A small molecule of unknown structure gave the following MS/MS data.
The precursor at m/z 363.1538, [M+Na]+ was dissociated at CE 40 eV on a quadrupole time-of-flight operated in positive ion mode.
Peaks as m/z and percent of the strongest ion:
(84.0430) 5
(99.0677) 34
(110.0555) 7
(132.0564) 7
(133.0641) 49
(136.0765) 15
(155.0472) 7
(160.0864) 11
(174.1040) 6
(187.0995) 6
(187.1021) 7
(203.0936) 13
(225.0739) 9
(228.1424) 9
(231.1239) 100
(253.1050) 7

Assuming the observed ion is [M+Na]+, M is 363.1538 - 22.9892 = 340.1646 Da.
Of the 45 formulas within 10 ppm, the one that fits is C17H20N6O2 (-0.6 ppm, RDBE 11).
Top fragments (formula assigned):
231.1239 C12H15N4O+, loss of C5H5N2NaO
225.0739 C10H10N4NaO+, loss of C7H10N2O
203.0936 C10H11N4O+, loss of C7H9N2NaO
160.0864 C9H10N3+, loss of C8H10N3NaO2
136.0765 C8H10NO+, loss of C9H10N5NaO
Annotated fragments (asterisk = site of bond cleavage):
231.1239 *C1C(C)OCCN1Cc1cn2cccnc2n1
All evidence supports C17H20N6O2 with the connectivity CC1OCCN(Cc2cn3cccnc3n2)C1c1nc(C2CC2)no1.
